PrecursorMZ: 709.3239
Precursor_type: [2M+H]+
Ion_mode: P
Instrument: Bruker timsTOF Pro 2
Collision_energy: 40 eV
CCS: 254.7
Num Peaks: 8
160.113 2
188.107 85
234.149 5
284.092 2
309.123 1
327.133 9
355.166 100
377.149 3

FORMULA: C20H22N2O4
FRAGMENTS: 355.166 C20H23N2O4+; 327.133 C18H19N2O4+; 188.107 C12H14NO+
RDBE: 11
SMILES: c1ccc(C(=O)OCc2ccc(C(=O)N3CCCC3)cc2)c(OCC)n1
